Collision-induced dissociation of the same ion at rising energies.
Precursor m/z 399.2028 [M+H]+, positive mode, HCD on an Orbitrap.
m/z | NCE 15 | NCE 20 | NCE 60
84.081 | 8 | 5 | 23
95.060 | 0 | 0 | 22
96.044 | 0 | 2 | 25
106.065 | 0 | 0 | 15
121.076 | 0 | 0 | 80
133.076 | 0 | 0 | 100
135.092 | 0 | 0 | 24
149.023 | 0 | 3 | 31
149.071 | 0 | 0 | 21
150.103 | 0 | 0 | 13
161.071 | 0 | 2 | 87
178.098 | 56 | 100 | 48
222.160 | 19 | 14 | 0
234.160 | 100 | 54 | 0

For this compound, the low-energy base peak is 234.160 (C13H20N3O+) and the high-energy base peak is 133.076 (C8H9N2+).
Fragments: 234.160 C13H20N3O+, 222.160 C12H20N3O+, 178.098 C9H12N3O+, 161.071 C9H9N2O+, 150.103 C8H12N3+, 149.071 C8H9N2O+, 149.023 C8H5O3+, 135.092 C8H11N2+
Formula: C21H26N4O4
Smiles: Cn1cc(C2C(CNC(=O)c3cccc(C(=O)O)c3)CC(=O)N2C(C)(C)C)cn1
